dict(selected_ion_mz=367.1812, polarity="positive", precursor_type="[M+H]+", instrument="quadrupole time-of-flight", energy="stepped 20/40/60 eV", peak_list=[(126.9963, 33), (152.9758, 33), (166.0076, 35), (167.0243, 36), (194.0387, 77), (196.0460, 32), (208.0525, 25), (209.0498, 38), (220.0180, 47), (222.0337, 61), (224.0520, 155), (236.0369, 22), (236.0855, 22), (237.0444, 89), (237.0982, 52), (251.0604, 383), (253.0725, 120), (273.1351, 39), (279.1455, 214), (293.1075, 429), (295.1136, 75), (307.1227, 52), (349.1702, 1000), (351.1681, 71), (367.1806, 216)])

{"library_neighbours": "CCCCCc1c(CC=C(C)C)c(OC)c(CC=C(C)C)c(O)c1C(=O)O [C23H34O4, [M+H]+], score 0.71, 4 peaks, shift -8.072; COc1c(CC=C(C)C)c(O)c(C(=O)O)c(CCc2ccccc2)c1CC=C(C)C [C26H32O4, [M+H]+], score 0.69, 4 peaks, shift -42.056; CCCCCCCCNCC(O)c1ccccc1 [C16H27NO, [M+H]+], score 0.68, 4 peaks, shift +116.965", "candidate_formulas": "C10H26N10OS2 (+1.8 ppm), C17H26N4O3S (+3.7 ppm), C17H29ClF2N2S (+8.5 ppm); 60 CHNOPSFCl formulas within 10 ppm", "formula": "C17H26N4O3S", "smiles": "CCCn1c(=O)n(C)c(=O)c2c(SCC(C)(C)O)nc(C(C)C)nc21"}
